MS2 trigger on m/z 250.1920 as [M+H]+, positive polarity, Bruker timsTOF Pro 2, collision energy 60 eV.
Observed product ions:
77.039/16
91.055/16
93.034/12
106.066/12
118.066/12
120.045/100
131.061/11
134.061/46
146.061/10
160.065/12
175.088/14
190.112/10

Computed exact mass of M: 249.1841
Formula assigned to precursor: C14H24N3O+
Assign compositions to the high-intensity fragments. 175.088 C10H11N2O+; 160.065 C9H8N2O+; 134.061 C8H8NO+; 120.045 C7H6NO+; 118.066 C8H8N+; 93.034 C6H5O+; 91.055 C7H7+; 77.039 C6H5+
Looking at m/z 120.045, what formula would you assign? C7H6NO+
The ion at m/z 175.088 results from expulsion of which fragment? C4H13N
Structurally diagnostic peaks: 77.039 = phenyl
What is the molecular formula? C14H23N3O
Rings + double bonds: 5
Substructures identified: methoxy; primary amine; tertiary amine; aniline nitrogen; benzene ring; piperazine
Identify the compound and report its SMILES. COc1ccccc1N1CCN(CCCN)CC1
